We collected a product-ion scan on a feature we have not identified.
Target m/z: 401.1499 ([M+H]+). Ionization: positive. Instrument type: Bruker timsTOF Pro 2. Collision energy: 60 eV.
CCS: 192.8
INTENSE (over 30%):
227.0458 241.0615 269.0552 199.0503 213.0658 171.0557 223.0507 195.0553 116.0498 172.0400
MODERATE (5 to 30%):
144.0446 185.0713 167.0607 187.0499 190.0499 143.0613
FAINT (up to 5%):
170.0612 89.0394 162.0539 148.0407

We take [M+H]+, so the intact neutral weighs 401.1499 - 1.0073 = 400.1426 Da.
Candidate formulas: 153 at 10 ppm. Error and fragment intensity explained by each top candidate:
C24H20N2O4 +0.8 ppm, 100%
C17H20N8O2S -0.9 ppm, 100%
C14H18F2N8O4 +1.8 ppm, 100%
C21H21FN2O5 -2.1 ppm, 100%
Tie-break: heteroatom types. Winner C24H20N2O4 (+0.8 ppm, RDBE 16); runner-up C17H20N8O2S needs more element kinds.
How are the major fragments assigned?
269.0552 C14H9N2O4+, loss of C10H12
241.0615 C13H9N2O3+, loss of C11H12O
227.0458 C12H7N2O3+, loss of C12H14O
199.0503 C11H7N2O2+, loss of C13H14O2
171.0557 C10H7N2O+, loss of C14H14O3
Solution: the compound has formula C24H20N2O4 and SMILES c1ccc(N2C(=O)C3C4C=CC(C4)C3C2=O)cc1N1C(=O)C2C3C=CC(C3)C2C1=O.
